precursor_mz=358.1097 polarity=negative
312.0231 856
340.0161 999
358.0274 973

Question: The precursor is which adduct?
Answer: [M+Cl]-
Question: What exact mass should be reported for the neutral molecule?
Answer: 323.1401
Question: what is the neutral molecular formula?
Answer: C16H22ClN3O2
Question: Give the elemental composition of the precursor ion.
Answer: C16H22Cl2N3O2-
Question: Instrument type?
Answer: Orbitrap ID-X
Question: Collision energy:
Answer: NCE 20
